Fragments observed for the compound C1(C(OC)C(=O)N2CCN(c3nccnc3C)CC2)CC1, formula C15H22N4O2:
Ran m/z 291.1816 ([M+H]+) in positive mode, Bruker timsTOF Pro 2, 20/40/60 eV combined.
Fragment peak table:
MAJOR, >30%:
205.1091 [C10H13N4O+] 259.1557 [C14H19N4O+]
MODERATE, 5-30%:
93.0458 [C5H5N2+] 109.0768 [C6H9N2+] 134.0720 [C7H8N3+] 136.0876 [C7H10N3+] 162.1032 [C9H12N3+] 163.0989 [C8H11N4+] 177.1140 [C9H13N4+] 179.1297 [C9H15N4+] 291.1827 [C15H23N4O2+]
MINOR, <5%:
231.1609 [C13H19N4+]
CCS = 167.5
